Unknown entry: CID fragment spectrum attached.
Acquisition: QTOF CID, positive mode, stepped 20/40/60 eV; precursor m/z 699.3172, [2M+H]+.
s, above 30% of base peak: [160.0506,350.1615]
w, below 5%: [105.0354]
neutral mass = 349.1539
precursor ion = C38H39N10O4+
diagnostic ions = 105.0354 = benzoyl
formula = C19H19N5O2
rdbe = 13
smiles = Cn1cnc2cc(C(=O)N3CCN(C(=O)c4ccccc4)CC3)cnc21
name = 1-benzoyl-4-{3-methyl-3H-imidazo[4,5-b]pyridine-6-carbonyl}piperazine
